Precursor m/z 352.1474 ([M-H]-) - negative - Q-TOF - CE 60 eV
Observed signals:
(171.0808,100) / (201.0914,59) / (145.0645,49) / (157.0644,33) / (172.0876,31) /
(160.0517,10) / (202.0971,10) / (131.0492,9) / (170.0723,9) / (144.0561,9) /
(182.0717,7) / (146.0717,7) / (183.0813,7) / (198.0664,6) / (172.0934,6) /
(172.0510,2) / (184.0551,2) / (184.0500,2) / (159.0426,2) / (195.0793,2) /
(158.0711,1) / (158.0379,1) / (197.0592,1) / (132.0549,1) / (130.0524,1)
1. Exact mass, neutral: 353.1540
2. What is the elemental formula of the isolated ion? C20H19FN3O2-
3. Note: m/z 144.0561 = C8H6N3-
4. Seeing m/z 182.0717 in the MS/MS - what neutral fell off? C9H11FO2
5. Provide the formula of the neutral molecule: C20H20FN3O2
6. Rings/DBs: 12
7. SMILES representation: C1COC(c2nc3cc(NC(=O)CCc4ccc(F)cc4)ccc3[nH]2)C1
